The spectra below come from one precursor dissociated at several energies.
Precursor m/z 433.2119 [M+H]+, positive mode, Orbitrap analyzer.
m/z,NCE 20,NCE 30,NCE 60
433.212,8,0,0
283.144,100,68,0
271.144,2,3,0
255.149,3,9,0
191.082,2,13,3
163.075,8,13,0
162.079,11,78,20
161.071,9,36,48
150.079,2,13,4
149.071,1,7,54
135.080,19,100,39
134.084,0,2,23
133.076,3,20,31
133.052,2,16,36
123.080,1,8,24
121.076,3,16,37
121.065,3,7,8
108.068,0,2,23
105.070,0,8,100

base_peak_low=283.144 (C17H19N2O2+); base_peak_high=105.070 (C8H9+)
Question: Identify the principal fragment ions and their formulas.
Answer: 283.144 C17H19N2O2+; 191.082 C10H11N2O2+; 163.075 C10H11O2+; 162.079 C9H10N2O+; 161.071 C9H9N2O+; 150.079 C8H10N2O+; 149.071 C8H9N2O+; 135.080 C9H11O+
Question: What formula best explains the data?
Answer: C26H28N2O4
Question: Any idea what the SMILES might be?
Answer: Cc1cccc(C)c1OCC(=O)Nc1cccc(NC(=O)COc2c(C)cccc2C)c1
